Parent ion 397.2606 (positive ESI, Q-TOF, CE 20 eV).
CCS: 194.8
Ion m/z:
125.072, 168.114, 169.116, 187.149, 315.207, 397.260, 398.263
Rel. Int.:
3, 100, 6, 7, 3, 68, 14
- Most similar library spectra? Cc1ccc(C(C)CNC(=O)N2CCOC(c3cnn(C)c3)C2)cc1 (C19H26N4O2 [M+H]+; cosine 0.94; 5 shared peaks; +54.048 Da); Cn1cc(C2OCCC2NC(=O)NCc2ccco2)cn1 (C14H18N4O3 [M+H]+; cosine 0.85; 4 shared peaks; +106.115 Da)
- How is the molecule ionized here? [M+H]+
- Formulas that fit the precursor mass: C23H32N4O2 (+2.0 ppm), C15H37ClN8S (-4.3 ppm), C21H42Cl2O2 (-7.2 ppm), C20H33F5N2 (-7.7 ppm); 43 CHNOPSFCl formulas within 10 ppm
- Molecular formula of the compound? C23H32N4O2
- Substructure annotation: urea; benzene ring; morpholine; pyrazole
- Structure, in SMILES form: Cn1cc(C2CN(C(=O)NCCc3ccc(C4CCCCC4)cc3)CCO2)cn1
